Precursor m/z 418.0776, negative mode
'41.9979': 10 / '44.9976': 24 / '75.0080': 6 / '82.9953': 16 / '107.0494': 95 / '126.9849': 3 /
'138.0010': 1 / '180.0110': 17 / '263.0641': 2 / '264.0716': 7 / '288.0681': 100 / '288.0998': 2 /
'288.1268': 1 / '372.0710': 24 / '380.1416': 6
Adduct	[M+HCOO]-
Formula	C19H19NO3S2
Precursor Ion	C20H20NO5S2-
Fragments	372.0710 C19H18NO3S2-, 180.0110 C8H6NO2S-, 107.0494 C7H7O-
Diagnostic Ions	41.9979 = cyanate
Smiles	Cc1ccccc1OCC(=O)NCC(O)(c1cccs1)c1cccs1
Instrument	Orbitrap ID-X
Collision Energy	stepped or merged NCE 15/20/60
